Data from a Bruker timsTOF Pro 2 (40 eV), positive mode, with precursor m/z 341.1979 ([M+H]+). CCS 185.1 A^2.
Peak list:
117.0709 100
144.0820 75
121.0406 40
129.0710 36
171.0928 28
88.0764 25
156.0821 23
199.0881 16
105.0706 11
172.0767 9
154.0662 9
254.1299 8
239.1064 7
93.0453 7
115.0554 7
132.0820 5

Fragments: 171.0928 C11H11N2+, 156.0821 C11H10N+, 144.0820 C10H10N+, 129.0710 C10H9+, 121.0406 C6H5N2O+, 117.0709 C9H9+, 105.0706 C8H9+, 88.0764 C4H10NO+
Formula: C19H24N4O2
Rdbe: 10
Groups: tertiary amine, aniline nitrogen, nitrile, benzene ring, morpholine
Smiles: CCc1nc(C#N)c(NCC(c2ccc(C)cc2)N2CCOCC2)o1
